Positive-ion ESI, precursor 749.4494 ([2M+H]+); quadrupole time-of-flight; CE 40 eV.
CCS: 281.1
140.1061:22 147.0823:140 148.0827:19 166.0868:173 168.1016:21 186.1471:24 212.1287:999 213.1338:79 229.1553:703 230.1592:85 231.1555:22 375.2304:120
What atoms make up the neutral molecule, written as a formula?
C21H30N2O4
Assign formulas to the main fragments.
229.1553 C11H21N2O3+, 212.1287 C11H18NO3+, 166.0868 C9H12NO2+
What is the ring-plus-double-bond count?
8
2D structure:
CCOC1CC(O)C12CCN(C(=O)NC1COc3c1ccc(C)c3C)CC2
